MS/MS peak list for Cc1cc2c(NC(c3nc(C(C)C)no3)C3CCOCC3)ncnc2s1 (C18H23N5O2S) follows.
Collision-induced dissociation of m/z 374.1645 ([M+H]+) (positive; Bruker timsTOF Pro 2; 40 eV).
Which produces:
> [67.0543]=5
> [79.0542]=3
> [97.0651]=29
> [166.0441]=31
> [178.0437]=4
> [179.0509]=3
> [191.0394]=3
> [232.0910]=14
> [234.0702]=10
> [235.0809]=3
> [262.1014]=100
> [264.0996]=7
CCS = 195.1
